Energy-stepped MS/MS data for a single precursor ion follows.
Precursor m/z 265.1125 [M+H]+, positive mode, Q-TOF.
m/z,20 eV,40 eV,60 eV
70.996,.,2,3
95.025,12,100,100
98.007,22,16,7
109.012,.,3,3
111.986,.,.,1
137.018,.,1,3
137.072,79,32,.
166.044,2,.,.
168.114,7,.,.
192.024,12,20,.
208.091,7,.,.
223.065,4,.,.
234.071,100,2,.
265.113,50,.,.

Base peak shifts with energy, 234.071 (C11H12N3OS+) first, then 95.025 (C4H3N2O+) at the top of the ramp.
What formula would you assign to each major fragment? 234.071 C11H12N3OS+, 192.024 C8H6N3OS+, 137.072 C7H9N2O+, 98.007 C4H4NS+, 95.025 C4H3N2O+
What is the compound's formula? C12H16N4OS
Resolved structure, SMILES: CC(C)n1ccc(C(=O)N(C)Cc2cscn2)n1
What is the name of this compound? N-methyl-1-(propan-2-yl)-N-[(1,3-thiazol-4-yl)methyl]-1H-pyrazole-3-carboxamide
